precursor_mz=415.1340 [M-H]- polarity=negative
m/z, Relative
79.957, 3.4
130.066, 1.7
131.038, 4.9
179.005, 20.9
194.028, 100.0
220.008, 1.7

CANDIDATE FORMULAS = C16H27F3N2O3S2 (-0.6 ppm), C21H24N2O5S (+1.6 ppm), C14H22ClFN10S (-2.3 ppm); 91 CHNOPSFCl formulas within 5 ppm
FORMULA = C21H24N2O5S
SMILES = CCCn1cc(S(=O)(=O)CC(=O)Nc2ccc(OC)cc2OC)c2ccccc21
INSTRUMENT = Orbitrap ID-X
COLLISION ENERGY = 60% (normalized)
